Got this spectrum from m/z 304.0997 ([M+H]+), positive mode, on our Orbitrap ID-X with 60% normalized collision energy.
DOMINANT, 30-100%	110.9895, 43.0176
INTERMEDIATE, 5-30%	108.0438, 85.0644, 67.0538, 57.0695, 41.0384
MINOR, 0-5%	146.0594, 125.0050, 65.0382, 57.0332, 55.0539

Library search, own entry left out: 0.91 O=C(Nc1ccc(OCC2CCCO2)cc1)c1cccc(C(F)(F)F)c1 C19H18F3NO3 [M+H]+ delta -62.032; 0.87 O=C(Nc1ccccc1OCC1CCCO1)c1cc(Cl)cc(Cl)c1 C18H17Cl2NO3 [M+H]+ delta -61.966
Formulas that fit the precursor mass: C11H18ClN5OS (+1.2 ppm), C16H17NO3S (-1.6 ppm), C13H15F2NO5 (+2.0 ppm), C11H17F4NO2S (+2.7 ppm), C9H20ClFN3O3P (+3.1 ppm); 24 CHNOPSFCl formulas within 5 ppm
Best-fit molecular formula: C16H17NO3S
Which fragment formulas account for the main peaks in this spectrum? 110.9895 C5H3OS+, 108.0438 C6H6NO+, 85.0644 C5H9O+, 67.0538 C5H7+, 57.0695 C4H9+, 55.0539 C4H7+, 43.0176 C2H3O+, 41.0384 C3H5+
SMILES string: O=C(Nc1ccc(OCC2CCCO2)cc1)c1cccs1
